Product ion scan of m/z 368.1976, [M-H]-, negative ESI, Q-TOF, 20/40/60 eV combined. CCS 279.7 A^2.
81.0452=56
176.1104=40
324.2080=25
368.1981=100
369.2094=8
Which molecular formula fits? C21H27N3O3
Fragment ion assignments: 324.2080 C20H26N3O-, 81.0452 C4H5N2-
Structure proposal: Cc1cc(C)cc(CCC(=O)N2CCC(n3ncc(C(=O)O)c3C)CC2)c1
